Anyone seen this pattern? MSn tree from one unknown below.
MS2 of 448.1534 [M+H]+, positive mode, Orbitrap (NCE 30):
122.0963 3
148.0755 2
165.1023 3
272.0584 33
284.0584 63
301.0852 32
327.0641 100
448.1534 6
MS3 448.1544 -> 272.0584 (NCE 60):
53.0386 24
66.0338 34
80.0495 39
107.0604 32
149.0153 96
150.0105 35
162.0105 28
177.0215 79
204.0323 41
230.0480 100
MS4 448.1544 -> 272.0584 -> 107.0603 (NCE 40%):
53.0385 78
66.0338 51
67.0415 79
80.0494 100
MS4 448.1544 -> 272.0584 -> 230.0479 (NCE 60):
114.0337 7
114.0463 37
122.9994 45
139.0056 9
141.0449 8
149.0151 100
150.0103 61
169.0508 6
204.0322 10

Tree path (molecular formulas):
C24H23ClN5O2+ -(C10H12N2O)-> C14H11ClN3O+ -(C8H4ClNO)-> C6H7N2+
C24H23ClN5O2+ -(C10H12N2O)-> C14H11ClN3O+ -(C2H2O)-> C12H9ClN3+
- Formula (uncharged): C24H22ClN5O2
- Report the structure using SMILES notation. CCc1ccc(NC(=O)N2CCc3nc4cc(-c5ccccc5Cl)[nH]n4c(=O)c3C2)cc1
